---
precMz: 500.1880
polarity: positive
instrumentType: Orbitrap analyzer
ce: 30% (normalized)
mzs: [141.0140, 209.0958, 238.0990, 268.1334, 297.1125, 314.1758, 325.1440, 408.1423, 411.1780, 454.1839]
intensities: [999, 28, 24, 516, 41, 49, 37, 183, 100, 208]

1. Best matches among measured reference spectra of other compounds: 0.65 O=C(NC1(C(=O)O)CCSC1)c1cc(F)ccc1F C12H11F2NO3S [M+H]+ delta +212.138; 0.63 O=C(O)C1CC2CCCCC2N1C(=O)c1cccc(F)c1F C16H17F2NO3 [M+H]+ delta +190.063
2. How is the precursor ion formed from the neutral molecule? [M+H]+
3. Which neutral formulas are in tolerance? C27H27F2NO6 (+0.2 ppm), C19H34FN3O7S2 (-3.0 ppm), C24H35Cl2N3O2S (-4.0 ppm); 159 CHNOPSFCl formulas within 5 ppm
4. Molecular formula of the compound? C27H27F2NO6
5. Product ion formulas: 454.1839 C26H26F2NO4+; 408.1423 C24H20F2NO3+; 297.1125 C18H17O4+; 268.1334 C17H18NO2+
6. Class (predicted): Amino acids, peptides, and analogues
7. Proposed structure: CCOCc1cc(OC)c(-c2ccc(CC(NC(=O)c3c(F)cccc3F)C(=O)O)cc2)c(OC)c1
8. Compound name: Firategrast
